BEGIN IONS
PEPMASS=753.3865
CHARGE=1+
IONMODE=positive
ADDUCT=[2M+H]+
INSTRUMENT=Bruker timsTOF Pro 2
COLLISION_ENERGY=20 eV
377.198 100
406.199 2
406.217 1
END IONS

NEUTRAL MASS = 376.1899
FORMULA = C22H24N4O2
FRAGMENTS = 377.198 C22H25N4O2+
RDBE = 13
